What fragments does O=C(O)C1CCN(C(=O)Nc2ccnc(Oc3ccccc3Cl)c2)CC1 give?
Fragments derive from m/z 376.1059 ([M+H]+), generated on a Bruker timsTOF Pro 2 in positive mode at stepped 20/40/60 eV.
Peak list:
91.0296 = 2%; 119.0247 = 11%; 130.0868 = 6%; 211.0508 = 15%; 247.0276 = 100%; 376.1064 = 31%
Ion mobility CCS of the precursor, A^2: 190.6
